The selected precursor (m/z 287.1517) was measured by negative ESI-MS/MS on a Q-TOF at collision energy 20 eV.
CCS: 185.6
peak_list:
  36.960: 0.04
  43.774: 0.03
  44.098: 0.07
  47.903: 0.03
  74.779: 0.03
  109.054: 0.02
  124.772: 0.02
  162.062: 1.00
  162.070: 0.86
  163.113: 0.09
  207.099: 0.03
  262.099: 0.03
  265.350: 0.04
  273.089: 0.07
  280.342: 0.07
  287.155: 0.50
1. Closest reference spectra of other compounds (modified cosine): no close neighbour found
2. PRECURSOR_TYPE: [M-H]-
3. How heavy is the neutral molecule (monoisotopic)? 288.1586
4. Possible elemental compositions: C8H20N10S (-1.2 ppm), C15H20N4O2 (+1.2 ppm), C10H23F3N4S (-2.0 ppm), C12H21FN4O3 (-2.7 ppm), C10H20F4N4O (+5.7 ppm); 15 CHNOPSFCl formulas within 10 ppm
5. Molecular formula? C15H20N4O2
6. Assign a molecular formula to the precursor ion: C15H19N4O2-
7. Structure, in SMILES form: CCC1(NC(=O)Nc2cc(-c3ccco3)nn2C)CCC1
